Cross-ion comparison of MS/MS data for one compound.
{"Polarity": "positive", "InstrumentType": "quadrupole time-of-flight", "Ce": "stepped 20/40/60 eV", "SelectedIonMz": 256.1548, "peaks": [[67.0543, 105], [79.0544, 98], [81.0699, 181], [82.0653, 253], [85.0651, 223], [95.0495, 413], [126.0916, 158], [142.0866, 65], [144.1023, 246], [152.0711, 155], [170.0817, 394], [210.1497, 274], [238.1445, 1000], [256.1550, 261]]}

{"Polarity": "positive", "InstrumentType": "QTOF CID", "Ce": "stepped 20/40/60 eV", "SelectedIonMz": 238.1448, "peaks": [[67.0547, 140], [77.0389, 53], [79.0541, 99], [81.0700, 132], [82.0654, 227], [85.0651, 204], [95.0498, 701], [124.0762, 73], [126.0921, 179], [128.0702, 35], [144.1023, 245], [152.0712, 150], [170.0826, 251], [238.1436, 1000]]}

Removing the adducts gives 255.1475 from 256.1548 as [M+H]+, 255.1481 from 238.1448 as [M+H-H2O]+.
Formula: C13H21NO4
Assign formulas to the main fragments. from the [M+H]+ precursor, 238.1445 C13H20NO3+, 210.1497 C12H20NO2+, 170.0817 C8H12NO3+, 95.0495 C6H7O+, 82.0653 C5H8N+
Molecular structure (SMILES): O=C(O)CC1CCN(C(=O)C2(O)CCCC2)CC1
